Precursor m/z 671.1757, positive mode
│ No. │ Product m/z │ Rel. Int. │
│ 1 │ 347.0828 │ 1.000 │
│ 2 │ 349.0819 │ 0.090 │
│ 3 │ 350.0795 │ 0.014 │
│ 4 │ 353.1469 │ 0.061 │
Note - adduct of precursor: [2M+Na]+. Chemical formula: C18H16N2O2S. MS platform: Bruker timsTOF Pro 2. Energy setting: 20/40/60 eV combined. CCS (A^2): 248.1.
